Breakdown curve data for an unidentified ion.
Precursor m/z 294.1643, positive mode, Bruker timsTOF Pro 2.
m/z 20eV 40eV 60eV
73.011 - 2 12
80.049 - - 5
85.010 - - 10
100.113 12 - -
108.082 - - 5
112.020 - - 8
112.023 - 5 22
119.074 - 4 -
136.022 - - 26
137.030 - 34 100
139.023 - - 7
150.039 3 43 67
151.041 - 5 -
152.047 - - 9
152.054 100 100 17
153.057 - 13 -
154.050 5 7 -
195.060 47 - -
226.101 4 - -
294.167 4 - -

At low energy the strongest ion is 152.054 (C8H10NS+), but at high energy 137.030 (C7H7NS+) outgrows it.
{"adduct": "[M+H]+", "fragments": "195.060 C9H11N2OS+; 152.054 C8H10NS+; 150.039 C8H8NS+; 137.030 C7H7NS+; 136.022 C7H6NS+; 112.023 C5H6NS+; 100.113 C6H14N+", "formula": "C15H23N3OS", "smiles": "Cc1cnc(C(NC(=O)N(C)C(C)C2CC2)C2CC2)s1"}
